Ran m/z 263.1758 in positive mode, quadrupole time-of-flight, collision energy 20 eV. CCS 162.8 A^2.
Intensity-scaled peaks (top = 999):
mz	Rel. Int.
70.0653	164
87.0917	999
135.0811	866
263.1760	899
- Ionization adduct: [M+H]+
- Which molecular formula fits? C15H22N2O2
- Substructure-indicative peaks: 70.0653 = pyrrolinium (proline/pyrrolidine immonium)
- Moieties: amide, methoxy, primary amine, benzene ring, pyrrolidine
- In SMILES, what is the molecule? COc1ccc(C(C)CC(=O)N2CCC(N)C2)cc1
- Identity: 1-[(3R)-3-aminopyrrolidin-1-yl]-3-(4-methoxyphenyl)butan-1-one
